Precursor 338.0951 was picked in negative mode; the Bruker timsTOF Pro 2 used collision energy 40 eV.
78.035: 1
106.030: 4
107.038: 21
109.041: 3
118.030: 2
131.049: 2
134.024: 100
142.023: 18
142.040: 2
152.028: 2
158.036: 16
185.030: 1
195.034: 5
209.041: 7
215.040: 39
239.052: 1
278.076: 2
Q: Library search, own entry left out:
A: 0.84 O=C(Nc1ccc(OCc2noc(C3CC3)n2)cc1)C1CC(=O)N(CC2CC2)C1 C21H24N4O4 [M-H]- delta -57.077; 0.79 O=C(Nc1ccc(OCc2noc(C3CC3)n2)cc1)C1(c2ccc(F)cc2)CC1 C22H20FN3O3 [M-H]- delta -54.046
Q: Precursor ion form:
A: [M-H]-
Q: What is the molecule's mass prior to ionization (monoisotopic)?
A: 339.1031
Q: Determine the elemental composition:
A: C15H15F2N3O4
Q: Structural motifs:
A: amide; alcohol; benzene ring
Q: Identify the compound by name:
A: N-{4-[(5-cyclopropyl-1,2,4-oxadiazol-3-yl)methoxy]phenyl}-2,2-difluoro-3-hydroxypropanamide
Q: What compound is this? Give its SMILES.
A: O=C(Nc1ccc(OCc2noc(C3CC3)n2)cc1)C(F)(F)CO
